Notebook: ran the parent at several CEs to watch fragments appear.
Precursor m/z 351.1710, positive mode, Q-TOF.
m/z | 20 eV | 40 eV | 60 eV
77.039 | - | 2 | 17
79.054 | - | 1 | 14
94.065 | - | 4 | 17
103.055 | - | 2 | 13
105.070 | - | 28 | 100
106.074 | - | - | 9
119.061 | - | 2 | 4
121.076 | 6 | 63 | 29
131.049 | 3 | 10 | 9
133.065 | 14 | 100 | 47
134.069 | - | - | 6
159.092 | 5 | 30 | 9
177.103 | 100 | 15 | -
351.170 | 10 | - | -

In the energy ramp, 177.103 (C10H13N2O+) starts as the base peak and 105.070 (C8H9+) ends as it.
- Fragmented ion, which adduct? [M+H]+
- Dominant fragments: 177.103 C10H13N2O+; 159.092 C10H11N2+; 133.065 C9H9O+; 131.049 C9H7O+; 121.076 C7H9N2+; 105.070 C8H9+; 103.055 C8H7+; 94.065 C6H8N+
- From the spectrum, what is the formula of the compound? C21H22N2O3
- Give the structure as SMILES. CC1CN(C(=O)CC2CCOc3ccccc32)c2ccccc2NC1=O
- Any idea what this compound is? 5-[2-(3,4-dihydro-2H-1-benzopyran-4-yl)acetyl]-3-methyl-2,3,4,5-tetrahydro-1H-1,5-benzodiazepin-2-one
